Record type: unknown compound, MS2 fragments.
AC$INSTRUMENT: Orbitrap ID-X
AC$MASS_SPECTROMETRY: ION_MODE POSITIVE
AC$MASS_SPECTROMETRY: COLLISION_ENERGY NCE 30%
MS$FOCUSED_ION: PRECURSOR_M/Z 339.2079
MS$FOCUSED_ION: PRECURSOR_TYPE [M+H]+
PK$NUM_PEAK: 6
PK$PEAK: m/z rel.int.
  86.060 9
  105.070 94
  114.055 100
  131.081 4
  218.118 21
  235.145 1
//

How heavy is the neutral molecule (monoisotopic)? 338.1994. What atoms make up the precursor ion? C21H27N2O2+. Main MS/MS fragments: 218.118 C13H16NO2+; 131.081 C5H11N2O2+; 114.055 C5H8NO2+; 105.070 C8H9+; 86.060 C4H8NO+. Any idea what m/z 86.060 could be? C4H8NO+. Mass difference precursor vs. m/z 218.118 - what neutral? C8H11N. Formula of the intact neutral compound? C21H26N2O2. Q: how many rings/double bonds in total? 10. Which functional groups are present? amide, benzene ring. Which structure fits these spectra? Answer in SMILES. CC(NC(=O)CCCC(=O)NC(C)c1ccccc1)c1ccccc1.
